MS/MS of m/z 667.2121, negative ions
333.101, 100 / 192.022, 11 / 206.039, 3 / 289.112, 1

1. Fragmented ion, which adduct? [2M-H]-
2. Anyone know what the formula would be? C17H19ClN2O3
3. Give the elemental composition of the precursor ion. C34H37Cl2N4O6-
4. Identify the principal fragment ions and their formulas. 333.101 C17H18ClN2O3-, 206.039 C11H9ClNO-, 192.022 C10H7ClNO-
5. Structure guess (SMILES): Cc1nc(CN2CCCCC2C(=O)O)oc1-c1ccc(Cl)cc1
6. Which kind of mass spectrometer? Bruker timsTOF Pro 2
7. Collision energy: stepped 20/40/60 eV
8. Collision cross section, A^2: 245.2
